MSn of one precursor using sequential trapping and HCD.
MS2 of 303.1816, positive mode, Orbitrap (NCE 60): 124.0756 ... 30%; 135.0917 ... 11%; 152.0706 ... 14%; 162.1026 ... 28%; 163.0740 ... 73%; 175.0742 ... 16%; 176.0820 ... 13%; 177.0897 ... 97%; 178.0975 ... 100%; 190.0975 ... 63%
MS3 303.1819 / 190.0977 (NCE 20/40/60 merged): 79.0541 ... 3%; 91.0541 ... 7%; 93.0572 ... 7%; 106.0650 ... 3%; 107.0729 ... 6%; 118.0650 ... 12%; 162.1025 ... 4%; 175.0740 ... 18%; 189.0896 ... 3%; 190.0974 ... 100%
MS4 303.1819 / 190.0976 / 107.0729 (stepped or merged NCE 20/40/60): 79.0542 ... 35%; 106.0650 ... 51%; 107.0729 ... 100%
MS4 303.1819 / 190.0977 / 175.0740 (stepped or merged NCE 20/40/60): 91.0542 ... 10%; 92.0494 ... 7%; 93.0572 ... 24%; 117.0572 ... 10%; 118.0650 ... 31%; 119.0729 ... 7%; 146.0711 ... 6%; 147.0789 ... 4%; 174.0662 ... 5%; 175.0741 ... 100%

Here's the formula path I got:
C16H23N4O2+, minus C6H11NO gives C10H12N3O+, minus C3H3N2O gives C7H9N+
C16H23N4O2+, minus C6H11NO gives C10H12N3O+, minus CH3 gives C9H9N3O+
Q: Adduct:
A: [M+H]+
Q: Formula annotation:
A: C16H22N4O2
Q: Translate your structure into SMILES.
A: C1(C)(C)CCN1C(=O)COc1nn(C)c2nc(C)cc(C)c12
